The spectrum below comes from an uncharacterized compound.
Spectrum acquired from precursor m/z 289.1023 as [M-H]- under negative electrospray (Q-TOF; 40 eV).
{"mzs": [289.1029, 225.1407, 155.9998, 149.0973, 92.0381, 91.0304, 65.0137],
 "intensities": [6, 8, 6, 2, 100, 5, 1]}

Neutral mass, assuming [M-H]-: 289.1023 + 1.0073 = 290.1096 Da.
Mass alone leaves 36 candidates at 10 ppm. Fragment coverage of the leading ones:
C12H19FN2O3S -1.6 ppm, 100%
C15H18N2O2S +2.3 ppm, 100%
C10H19ClN6S +5.3 ppm, 93%
C12H16F2N2O4 +6.1 ppm, 93%
C12H22N2O2S2 -9.3 ppm, 93%
Result: C15H18N2O2S (+2.3 ppm, RDBE 8). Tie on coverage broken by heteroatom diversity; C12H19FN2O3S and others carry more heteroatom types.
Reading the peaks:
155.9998 C5H4N2O2S-, loss of C10H13
92.0381 C5H4N2-, loss of C10H13O2S
91.0304 C5H3N2-, loss of C10H14O2S
Correct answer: Cc1cc(C)c(C)c(S(=O)(=O)Nc2ccncc2)c1C with formula C15H18N2O2S
